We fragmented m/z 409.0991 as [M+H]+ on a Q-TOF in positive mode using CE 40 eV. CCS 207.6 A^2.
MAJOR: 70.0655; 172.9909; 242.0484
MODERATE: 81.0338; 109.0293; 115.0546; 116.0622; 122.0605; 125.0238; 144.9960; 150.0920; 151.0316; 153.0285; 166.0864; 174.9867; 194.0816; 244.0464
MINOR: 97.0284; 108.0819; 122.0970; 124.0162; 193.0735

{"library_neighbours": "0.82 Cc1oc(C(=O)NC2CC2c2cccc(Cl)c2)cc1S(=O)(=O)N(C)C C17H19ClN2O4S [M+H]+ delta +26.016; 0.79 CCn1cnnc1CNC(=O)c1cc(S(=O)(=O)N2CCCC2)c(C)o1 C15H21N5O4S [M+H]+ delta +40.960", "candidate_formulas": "C19H21ClN2O4S (+1.9 ppm), C15H20ClF2N4O3P (-2.8 ppm), C13H21F4N2O4PS (+5.5 ppm), C16H23Cl2FN4OS (-8.7 ppm), C21H17FN4S2 (+9.7 ppm); 224 CHNOPSFCl formulas within 10 ppm", "formula": "C19H21ClN2O4S", "groups": "amide; sulfonamide; benzene ring; pyrrolidine; furan; aryl chloride", "smiles": "C1CCCN1S(=O)(=O)c1cc(C(=O)NC2CC2c2cccc(Cl)c2)oc1C"}
